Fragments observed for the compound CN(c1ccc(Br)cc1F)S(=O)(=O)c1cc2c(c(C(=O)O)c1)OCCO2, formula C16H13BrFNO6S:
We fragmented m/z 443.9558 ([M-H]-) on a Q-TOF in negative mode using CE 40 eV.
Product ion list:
30-100%: 201.9679
5-30%: 78.9196
0-5%: 197.9979; 265.9300
CCS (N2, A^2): 190.8
